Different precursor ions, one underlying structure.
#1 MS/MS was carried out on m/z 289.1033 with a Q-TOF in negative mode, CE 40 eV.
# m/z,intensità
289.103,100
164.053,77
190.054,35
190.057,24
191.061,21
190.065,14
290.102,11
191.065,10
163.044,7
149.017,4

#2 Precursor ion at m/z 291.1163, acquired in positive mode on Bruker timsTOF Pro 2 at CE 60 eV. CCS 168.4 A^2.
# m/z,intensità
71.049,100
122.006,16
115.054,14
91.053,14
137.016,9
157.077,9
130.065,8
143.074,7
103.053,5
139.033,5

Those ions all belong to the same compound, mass 290.1106 from 289.1033 as [M-H]-, 290.1090 from 291.1163 as [M+H]+.
{"formula": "C15H18N2O2S", "fragments": "from the [M-H]- precursor, 191.065 C10H11N2S-, 190.057 C10H10N2S-, 164.053 C9H10NS-, 149.017 C7H5N2S-", "smiles": "c1(C#N)c(NC(=O)C2CCCO2)sc2c1CCCCC2"}
